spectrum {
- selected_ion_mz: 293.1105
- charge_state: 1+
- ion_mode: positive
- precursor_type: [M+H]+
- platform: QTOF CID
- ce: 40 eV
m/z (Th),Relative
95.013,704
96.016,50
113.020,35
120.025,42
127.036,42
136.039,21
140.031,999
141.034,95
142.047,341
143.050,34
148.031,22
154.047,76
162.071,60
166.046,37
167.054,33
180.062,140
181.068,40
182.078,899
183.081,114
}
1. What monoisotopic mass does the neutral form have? 292.1023
2. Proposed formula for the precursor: C15H15F2N2O2+
3. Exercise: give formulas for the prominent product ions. 182.078 C10H10F2N+; 140.031 C7H4F2N+; 95.013 C5H3O2+
4. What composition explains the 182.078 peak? C10H10F2N+
5. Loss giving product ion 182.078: C5H5NO2
6. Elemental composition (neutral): C15H14F2N2O2
7. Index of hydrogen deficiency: 9
8. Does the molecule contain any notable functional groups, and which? amide; aniline nitrogen; benzene ring; pyrrolidine; furan; aryl fluoride
9. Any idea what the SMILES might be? O=C(NC1CCN(c2ccc(F)cc2F)C1)c1ccco1
10. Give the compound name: N-[1-(2,4-difluorophenyl)pyrrolidin-3-yl]furan-2-carboxamide
